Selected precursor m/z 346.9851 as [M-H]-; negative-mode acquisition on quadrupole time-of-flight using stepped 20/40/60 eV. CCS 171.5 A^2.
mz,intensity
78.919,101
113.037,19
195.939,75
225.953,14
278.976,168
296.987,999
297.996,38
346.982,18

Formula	C12H11BrF2N2O3
Name	4-bromo-N-(1-carbamoylcyclopropyl)-2-(difluoromethoxy)benzamide
Smiles	c1cc(Br)cc(OC(F)F)c1C(=O)NC1(C(N)=O)CC1
